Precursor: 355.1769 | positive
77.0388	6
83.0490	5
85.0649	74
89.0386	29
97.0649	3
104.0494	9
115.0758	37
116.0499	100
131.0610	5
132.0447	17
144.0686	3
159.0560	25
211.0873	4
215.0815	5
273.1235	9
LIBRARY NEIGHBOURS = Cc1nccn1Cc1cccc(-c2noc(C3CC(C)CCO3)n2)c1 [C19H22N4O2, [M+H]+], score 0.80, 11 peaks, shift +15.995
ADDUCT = [M+H]+
CANDIDATE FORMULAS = C19H22N4O3 (+1.2 ppm), C13H28Cl2N6O (-1.5 ppm), C14H28FN2O5P (-6.7 ppm), C14H28F2N4S2 (-7.7 ppm), C16H26N4O3S (-8.3 ppm); 53 CHNOPSFCl formulas within 10 ppm
FORMULA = C19H22N4O3
FRAGMENTS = 273.1235 C15H17N2O3+, 215.0815 C12H11N2O2+, 159.0560 C9H7N2O+, 115.0758 C6H11O2+, 89.0386 C7H5+, 85.0649 C5H9O+, 83.0490 C5H7O+, 77.0388 C6H5+
DIAGNOSTIC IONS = 77.0388 = phenyl
NAME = 5-(4-methoxyoxan-4-yl)-3-{3-[(2-methyl-1H-imidazol-1-yl)methyl]phenyl}-1,2,4-oxadiazole
SMILES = c1(C2(OC)CCOCC2)nc(-c2cccc(Cn3ccnc3C)c2)no1
INSTRUMENT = Bruker timsTOF Pro 2
COLLISION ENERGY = 60 eV
CCS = 196.9
